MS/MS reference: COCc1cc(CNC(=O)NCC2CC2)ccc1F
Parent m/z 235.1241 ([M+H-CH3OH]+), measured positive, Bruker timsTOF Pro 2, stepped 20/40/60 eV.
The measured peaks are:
MZ	height
77.0392	3
91.0551	36
96.0374	3
101.0391	5
109.0456	26
111.0610	4
117.0579	15
118.0657	40
121.0459	4
122.0529	4
123.0609	8
136.0562	5
137.0643	16
138.0719	100
161.0718	29
163.0924	7
164.0512	9
172.1128	5
181.0778	83
235.1244	6
